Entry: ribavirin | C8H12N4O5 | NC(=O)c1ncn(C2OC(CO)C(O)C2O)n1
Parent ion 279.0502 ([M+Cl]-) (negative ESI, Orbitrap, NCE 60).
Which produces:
68.0247 100
41.9980 99
111.0306 95
177.0185 51
